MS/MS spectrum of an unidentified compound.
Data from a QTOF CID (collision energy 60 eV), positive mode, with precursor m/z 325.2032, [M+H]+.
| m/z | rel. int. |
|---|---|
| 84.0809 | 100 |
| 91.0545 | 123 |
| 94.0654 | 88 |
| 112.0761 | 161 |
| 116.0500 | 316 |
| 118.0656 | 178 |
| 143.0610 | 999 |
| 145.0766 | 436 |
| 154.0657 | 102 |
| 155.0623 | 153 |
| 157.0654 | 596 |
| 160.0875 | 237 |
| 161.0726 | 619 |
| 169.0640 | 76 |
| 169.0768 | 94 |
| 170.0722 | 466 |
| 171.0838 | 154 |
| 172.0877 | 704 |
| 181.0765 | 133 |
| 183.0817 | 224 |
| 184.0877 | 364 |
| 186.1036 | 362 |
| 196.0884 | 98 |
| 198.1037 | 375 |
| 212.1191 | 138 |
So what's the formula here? C19H24N4O. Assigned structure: Cc1cccc2ncnc(N3CCCC(C(=O)NCC4CC4)C3)c12.
